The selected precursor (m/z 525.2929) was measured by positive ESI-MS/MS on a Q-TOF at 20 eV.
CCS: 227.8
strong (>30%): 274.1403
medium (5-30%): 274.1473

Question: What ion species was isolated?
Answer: [2M+Na]+
Question: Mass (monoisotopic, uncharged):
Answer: 251.1521
Question: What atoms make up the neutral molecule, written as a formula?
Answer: C14H21NO3
